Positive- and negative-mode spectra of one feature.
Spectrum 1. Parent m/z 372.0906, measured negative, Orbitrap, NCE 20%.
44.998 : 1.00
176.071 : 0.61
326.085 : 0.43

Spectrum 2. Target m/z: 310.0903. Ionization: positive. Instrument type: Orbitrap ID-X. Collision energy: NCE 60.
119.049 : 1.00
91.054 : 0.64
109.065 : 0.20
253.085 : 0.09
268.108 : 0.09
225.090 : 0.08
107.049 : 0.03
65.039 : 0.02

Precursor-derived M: 327.0924 from 372.0906 as [M+HCOO]-, 327.0936 from 310.0903 as [M+H-H2O]+.
Formula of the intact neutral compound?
C18H17NO3S
For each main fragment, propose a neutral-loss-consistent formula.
from the [M+H-H2O]+ precursor, 119.049 C8H7O+; 107.049 C7H7O+; 91.054 C7H7+
SMILES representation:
Cc1ccccc1C(=O)NCC(O)c1ccc(-c2ccsc2)o1
